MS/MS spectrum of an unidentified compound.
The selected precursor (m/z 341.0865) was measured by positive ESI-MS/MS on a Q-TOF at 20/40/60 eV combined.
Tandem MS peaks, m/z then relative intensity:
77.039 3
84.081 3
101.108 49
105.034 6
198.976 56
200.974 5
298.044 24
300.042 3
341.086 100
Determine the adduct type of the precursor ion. [M+H]+
Based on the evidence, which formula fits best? C15H21BrN2O2
Identified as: 3-(3-bromo-4-methoxyphenyl)-1-(1,4-diazepan-1-yl)propan-1-one
Predicted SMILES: N1(C(=O)CCc2ccc(OC)c(Br)c2)CCCNCC1
